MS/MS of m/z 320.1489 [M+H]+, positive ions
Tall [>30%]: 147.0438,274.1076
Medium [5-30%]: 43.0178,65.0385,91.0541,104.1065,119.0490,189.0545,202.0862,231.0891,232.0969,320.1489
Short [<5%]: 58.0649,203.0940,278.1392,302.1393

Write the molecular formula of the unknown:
C17H21NO5
Annotated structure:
CCOCCCN1C(=O)C(O)=C(C(C)=O)C1c1ccc(O)cc1
Chemical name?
4-acetyl-1-(3-ethoxypropyl)-3-hydroxy-5-(4-hydroxyphenyl)-1,5-dihydro-2H-pyrrol-2-one
MS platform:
Orbitrap ID-X, MSn scans merged into one pseudo-MS2
Collision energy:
NCE 15/20/30/40/60 merged
